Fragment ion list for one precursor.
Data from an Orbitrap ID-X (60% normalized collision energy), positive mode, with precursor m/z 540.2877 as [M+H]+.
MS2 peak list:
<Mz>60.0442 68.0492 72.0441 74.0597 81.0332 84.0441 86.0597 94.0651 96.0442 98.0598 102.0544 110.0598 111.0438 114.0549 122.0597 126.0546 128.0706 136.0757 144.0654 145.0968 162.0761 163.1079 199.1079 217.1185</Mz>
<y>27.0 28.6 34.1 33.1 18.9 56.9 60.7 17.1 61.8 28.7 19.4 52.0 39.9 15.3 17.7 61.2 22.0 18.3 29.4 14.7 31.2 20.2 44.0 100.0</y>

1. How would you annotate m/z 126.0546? C6H8NO2+
2. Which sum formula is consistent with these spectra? C21H41N5O11
3. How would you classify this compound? Carbohydrates and carbohydrate conjugates
4. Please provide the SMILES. CNC1C(OC2OC(CO)C(N)C(O)C2O)OC2CC(N)C(OC3C(N)CC(N)C(O)C3O)OC2C1O
5. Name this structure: apramycin
